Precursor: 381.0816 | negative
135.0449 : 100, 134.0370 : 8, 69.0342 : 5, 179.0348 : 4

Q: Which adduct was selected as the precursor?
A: [M-H]-
Q: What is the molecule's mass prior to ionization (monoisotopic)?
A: 382.0900
Q: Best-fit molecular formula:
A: C17H18O10
Q: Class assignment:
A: Phenylpropanoids and polyketides > Cinnamic acids and derivatives > Hydroxycinnamic acids and derivatives
Q: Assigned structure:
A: O=C(C=Cc1ccc(O)c(O)c1)OC1C(O)C=C(C(=O)O)OC1C(O)CO
Q: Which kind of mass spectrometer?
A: Orbitrap ID-X
Q: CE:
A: NCE 60
